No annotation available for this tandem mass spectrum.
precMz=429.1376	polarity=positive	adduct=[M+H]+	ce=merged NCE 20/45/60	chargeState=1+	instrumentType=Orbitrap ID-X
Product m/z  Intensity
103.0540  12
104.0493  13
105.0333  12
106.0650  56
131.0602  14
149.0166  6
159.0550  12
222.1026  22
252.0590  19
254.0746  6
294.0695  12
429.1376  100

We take [M+H]+, so the intact neutral weighs 429.1376 - 1.0073 = 428.1303 Da.
Elemental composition C24H20N4O2S (-0.9 ppm, RDBE 17), picked from 120 formulas within 5 ppm.
Product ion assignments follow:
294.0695 C16H12N3OS+, loss of C8H9NO
252.0590 C14H10N3S+, loss of C10H11NO2
222.1026 C14H12N3+, loss of C10H9NO2S
106.0650 C7H8N+, loss of C17H13N3O2S
105.0333 C7H5O+, loss of C17H16N4OS; benzoyl
104.0493 C7H6N+, loss of C17H15N3O2S
103.0540 C8H7+, loss of C16H14N4O2S
Structural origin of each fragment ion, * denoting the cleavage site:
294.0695 *C(=O)CSc1nnc(-c2ccccc2)n1-c1ccccc1
252.0590 *Sc1nnc(-c2ccccc2)n1-c1ccccc1
222.1026 *c1nnc(-c2ccccc2)n1-c1ccccc1
105.0333 *C(=O)c1ccc(*)cc1
ID: c1cccc(-n2c(SCC(=O)c3ccc(NC(C)=O)cc3)nnc2-c2ccccc2)c1  FORMULA: C24H20N4O2S
